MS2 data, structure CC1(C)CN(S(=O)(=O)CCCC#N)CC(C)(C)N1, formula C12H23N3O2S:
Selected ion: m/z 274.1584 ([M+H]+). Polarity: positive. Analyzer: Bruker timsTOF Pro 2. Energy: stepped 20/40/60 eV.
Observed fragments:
#MZ Intensity
70.066 20
82.066 15
85.089 44
124.112 16
125.120 23
142.147 20
257.132 22
274.158 100
